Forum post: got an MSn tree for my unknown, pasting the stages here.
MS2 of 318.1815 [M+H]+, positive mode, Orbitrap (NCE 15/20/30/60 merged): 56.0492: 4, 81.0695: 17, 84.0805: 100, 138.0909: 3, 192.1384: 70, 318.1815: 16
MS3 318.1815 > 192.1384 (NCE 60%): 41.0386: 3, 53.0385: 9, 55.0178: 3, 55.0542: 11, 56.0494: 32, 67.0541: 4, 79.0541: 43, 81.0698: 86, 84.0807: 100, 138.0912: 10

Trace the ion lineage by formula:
C17H24N3O3+ -(C5H6N2O2)-> C12H18NO+
Question: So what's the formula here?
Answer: C17H23N3O3
Question: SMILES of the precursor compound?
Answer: COc1cncc(OC2CCCN(C(=O)C3CC=CCC3)C2)n1
